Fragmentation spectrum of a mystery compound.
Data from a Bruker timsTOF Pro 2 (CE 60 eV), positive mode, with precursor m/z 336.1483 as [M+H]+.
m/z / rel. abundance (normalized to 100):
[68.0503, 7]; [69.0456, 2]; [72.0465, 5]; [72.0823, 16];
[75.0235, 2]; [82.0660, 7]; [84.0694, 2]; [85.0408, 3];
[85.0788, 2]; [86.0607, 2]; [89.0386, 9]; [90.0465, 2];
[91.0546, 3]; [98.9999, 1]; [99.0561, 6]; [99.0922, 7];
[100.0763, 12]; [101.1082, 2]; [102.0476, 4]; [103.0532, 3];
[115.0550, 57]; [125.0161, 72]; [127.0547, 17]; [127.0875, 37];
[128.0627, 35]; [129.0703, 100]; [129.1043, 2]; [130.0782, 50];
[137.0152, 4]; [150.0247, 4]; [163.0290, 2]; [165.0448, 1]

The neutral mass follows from [M+H]+ as 336.1483 - 1.0073 = 335.1410 Da.
Formula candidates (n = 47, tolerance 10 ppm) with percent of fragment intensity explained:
C17H22ClN3O2 +2.9 ppm, 94%
C16H22N3O3P +3.4 ppm, 94%
C9H19FN9O2P +8.0 ppm, 94%
C16H22N3O3P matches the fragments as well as C17H22ClN3O2; still, the formula is C17H22ClN3O2 (+2.9 ppm, RDBE 8).
Peak-by-peak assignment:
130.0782 C10H10+, loss of C7H13ClN3O2
129.0703 C10H9+, loss of C7H14ClN3O2
127.0875 C6H11N2O+, loss of C11H12ClNO
125.0161 C7H6Cl+, loss of C10H17N3O2; chlorobenzyl
115.0550 C9H7+, loss of C8H16ClN3O2
We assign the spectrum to 4-ethyl-3-oxo-N-[(1r,3r)-3-(4-chlorophenyl)cyclobutyl]piperazine-1-carboxamide, formula C17H22ClN3O2, SMILES CCN1CCN(C(=O)NC2CC(c3ccc(Cl)cc3)C2)CC1=O.
